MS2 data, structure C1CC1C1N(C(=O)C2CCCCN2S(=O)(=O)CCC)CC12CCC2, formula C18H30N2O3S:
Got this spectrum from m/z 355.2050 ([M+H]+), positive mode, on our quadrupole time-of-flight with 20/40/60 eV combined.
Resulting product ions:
m=67.0544 h=3 = C5H7+
m=77.0385 h=11 = C6H5+
m=79.0542 h=20 = C6H7+
m=84.0808 h=40 = C5H10N+
m=91.0545 h=4 = C7H7+
m=93.0702 h=24 = C7H9+
m=121.1016 h=39 = C9H13+
m=126.1280 h=2 = C8H16N+
m=138.1282 h=5 = C9H16N+
m=148.0433 h=6 = C5H10NO2S+
m=190.0902 h=100 = C8H16NO2S+
m=192.0869 h=6
m=235.1117 h=7
m=247.1114 h=2 = C10H19N2O3S+
m=355.2055 h=15 = C18H31N2O3S+
Ion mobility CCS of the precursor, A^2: 182.3
